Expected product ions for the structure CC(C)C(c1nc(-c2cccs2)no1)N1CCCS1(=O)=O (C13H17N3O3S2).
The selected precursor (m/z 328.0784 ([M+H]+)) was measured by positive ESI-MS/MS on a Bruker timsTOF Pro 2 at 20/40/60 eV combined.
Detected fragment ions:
high, >30% | 176.075 [C7H14NO2S+]
mid, 5-30% | 84.082 [C5H10N+] / 110.097 [C7H12N+] / 112.113 [C7H14N+] / 96.081 [C6H10N+] / 264.117 [C13H18N3OS+]
low, <5% | 236.123 [C12H18N3S+] / 70.066 [C4H8N+] / 236.086 [C11H14N3OS+]
